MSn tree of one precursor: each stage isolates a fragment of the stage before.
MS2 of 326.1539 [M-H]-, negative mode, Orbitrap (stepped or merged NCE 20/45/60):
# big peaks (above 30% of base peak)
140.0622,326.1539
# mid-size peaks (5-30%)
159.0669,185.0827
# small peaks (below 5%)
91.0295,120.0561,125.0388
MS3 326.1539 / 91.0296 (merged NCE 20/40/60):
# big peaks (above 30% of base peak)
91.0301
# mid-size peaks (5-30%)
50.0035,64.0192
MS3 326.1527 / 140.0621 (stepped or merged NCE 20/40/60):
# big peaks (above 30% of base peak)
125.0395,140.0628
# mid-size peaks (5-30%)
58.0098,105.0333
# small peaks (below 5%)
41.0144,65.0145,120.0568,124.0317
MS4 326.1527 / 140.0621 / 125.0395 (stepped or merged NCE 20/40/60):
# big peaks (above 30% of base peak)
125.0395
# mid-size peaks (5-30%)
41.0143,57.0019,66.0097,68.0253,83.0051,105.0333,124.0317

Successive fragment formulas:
C16H17FN7-, minus C11H14FN5 gives C5H3N2-
C16H17FN7-, minus C10H10N4 gives C6H7FN3-, minus CH3 gives C5H4FN3-
FORMULA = C16H18FN7
SMILES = CCc1ncnc(N2CCN(c3ncnc4cc[nH]c34)CC2)c1F
